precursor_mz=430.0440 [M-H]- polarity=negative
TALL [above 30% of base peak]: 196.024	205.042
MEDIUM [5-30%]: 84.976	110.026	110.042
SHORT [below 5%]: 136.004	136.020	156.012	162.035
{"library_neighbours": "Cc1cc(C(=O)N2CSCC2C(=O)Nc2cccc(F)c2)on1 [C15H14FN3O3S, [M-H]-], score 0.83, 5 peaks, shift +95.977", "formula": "C20H15ClFN3O3S", "rdbe": "14", "smiles": "O=C(Nc1cccc(F)c1)C1CSCN1C(=O)c1cc(-c2cccc(Cl)c2)no1", "instrument": "Bruker timsTOF Pro 2", "collision_energy": "40 eV", "ccs": "196.1"}
